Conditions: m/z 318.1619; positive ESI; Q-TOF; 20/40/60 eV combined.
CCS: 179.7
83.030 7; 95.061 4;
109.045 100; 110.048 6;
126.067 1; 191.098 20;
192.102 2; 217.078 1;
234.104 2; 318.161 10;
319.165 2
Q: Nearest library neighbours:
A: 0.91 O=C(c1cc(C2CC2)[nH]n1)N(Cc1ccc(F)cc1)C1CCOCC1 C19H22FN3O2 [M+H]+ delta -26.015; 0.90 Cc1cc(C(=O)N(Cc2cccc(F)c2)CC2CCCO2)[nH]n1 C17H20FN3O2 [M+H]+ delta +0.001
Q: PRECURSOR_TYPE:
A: [M+H]+
Q: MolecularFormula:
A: C17H20FN3O2
Q: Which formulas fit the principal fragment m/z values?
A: 109.045 C7H6F+
Q: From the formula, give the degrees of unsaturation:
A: 9
Q: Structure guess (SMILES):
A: Cc1nc(C(=O)N(Cc2ccc(F)cc2)C2CCOCC2)c[nH]1
